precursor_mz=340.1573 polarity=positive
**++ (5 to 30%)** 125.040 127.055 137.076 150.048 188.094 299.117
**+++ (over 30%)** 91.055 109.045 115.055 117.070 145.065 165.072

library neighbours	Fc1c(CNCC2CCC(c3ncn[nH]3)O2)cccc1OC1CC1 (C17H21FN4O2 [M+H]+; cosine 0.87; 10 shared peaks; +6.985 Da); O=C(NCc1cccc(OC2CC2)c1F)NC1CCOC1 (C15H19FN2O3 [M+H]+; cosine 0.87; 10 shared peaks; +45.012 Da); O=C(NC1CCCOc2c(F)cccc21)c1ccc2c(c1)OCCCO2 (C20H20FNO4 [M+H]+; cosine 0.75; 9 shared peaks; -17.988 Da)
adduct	[M+H]+
formula	C18H18FN5O
precursor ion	C18H19FN5O+
fragments	165.072 C10H10FO+, 145.065 C10H9O+, 117.070 C9H9+, 115.055 C9H7+, 109.045 C7H6F+
smiles	Fc1c(CNc2ncnc3c2ncn3C2CC2)cccc1OC1CC1
instrument	Bruker timsTOF Pro 2
collision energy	40 eV
ccs	182.9
